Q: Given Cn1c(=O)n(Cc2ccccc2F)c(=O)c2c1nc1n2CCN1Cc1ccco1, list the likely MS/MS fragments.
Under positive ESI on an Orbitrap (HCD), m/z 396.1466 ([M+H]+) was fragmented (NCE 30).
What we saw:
strong (>30%): 81.033 109.044 287.101 300.109 315.112 328.120 396.146
medium (5-30%): 206.067 314.105
weak (<5%): 53.038 175.039 245.103
